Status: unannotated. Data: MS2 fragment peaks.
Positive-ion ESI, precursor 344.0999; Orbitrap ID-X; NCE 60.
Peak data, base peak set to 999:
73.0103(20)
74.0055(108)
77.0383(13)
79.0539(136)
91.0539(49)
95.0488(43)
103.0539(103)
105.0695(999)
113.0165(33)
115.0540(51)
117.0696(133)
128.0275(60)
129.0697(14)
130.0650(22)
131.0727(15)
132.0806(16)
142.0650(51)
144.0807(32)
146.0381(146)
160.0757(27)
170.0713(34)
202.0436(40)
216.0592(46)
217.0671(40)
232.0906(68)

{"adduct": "[M+H]+", "neutral_mass": "343.0925", "precursor_ion": "C16H18N5S2+", "fragments": "232.0906 C12H14N3S+, 217.0671 C11H11N3S+, 216.0592 C11H10N3S+, 128.0275 C4H6N3S+, 105.0695 C8H9+, 103.0539 C8H7+, 91.0539 C7H7+, 79.0539 C6H7+", "formula": "C16H17N5S2", "groups": "thioether, benzene ring, pyrimidine", "smiles": "n1nc(SC)n(CCc2ccccc2)c1CSc1ncccn1"}
